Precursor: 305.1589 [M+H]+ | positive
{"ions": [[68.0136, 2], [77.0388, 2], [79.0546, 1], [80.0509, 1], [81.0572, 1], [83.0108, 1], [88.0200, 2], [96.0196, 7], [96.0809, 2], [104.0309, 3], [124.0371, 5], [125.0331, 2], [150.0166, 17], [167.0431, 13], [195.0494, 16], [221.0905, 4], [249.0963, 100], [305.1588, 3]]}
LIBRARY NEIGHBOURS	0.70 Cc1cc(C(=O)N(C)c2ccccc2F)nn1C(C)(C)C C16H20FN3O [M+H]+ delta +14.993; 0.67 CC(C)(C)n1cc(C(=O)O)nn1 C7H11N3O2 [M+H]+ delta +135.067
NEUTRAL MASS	304.1511
FORMULA	C13H19F3N4O
FRAGMENTS	249.0963 C9H12F3N4O+, 195.0494 C5H6F3N4O+, 150.0166 C5H3F3NO+, 124.0371 C4H5F3N+, 96.0196 C3H2N3O+
NEUTRAL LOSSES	C4H8 (butene) to 249.0963
NAME	1-tert-butyl-N-cyclobutyl-N-(2,2,2-trifluoroethyl)-1H-1,2,3-triazole-4-carboxamide
SMILES	CC(C)(C)n1cc(C(=O)N(CC(F)(F)F)C2CCC2)nn1
INSTRUMENT	Bruker timsTOF Pro 2
COLLISION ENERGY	20/40/60 eV combined
CCS	166.6
